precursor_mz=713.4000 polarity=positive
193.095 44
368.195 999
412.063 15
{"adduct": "[2M+Na]+", "formula": "C19H27N3O3", "smiles": "c12ccccc1CC(C(=O)N1CCCC(NC(C)=O)C1)(N(C)C)CO2", "instrument": "Bruker timsTOF Pro 2", "collision_energy": "20/40/60 eV combined", "ccs": "251.8"}
